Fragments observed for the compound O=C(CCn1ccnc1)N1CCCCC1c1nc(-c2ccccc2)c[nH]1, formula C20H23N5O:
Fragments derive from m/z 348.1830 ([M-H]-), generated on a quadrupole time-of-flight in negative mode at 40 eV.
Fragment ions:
peak(67.031, 35)
peak(70.030, 7)
peak(143.059, 3)
peak(193.076, 7)
peak(197.107, 4)
peak(209.109, 100)
peak(226.134, 35)
peak(280.145, 23)
peak(280.153, 3)
CCS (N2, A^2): 189.9
